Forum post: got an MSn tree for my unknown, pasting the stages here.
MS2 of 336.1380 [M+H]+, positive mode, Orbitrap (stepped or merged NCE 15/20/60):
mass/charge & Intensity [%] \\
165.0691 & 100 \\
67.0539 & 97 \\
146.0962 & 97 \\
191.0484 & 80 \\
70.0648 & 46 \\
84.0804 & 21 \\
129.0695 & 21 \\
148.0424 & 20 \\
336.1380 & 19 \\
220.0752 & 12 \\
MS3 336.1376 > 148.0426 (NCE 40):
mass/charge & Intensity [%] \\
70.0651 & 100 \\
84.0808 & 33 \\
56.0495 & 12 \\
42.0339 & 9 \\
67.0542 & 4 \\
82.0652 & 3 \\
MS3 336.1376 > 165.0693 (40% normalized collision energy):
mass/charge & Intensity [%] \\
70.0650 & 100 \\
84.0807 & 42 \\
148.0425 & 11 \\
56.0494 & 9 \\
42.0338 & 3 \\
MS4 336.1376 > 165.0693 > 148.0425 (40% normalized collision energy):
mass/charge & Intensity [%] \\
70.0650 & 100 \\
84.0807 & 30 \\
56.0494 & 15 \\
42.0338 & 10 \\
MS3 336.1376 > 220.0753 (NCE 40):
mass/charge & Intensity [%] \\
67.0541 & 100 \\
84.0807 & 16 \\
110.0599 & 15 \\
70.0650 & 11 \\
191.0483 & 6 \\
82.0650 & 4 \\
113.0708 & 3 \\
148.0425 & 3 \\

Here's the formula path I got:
C16H22N3O3S+ -(C11H12N2O)-> C5H10NO2S+
C16H22N3O3S+ -(C11H9NO)-> C5H13N2O2S+ -(H3N)-> C5H10NO2S+
C16H22N3O3S+ -(C9H8)-> C7H14N3O3S+
Q: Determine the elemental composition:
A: C16H21N3O3S
Q: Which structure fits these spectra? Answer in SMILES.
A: NS(=O)(=O)CC1CCCN1C(=O)NC1C2Cc3ccccc3C21
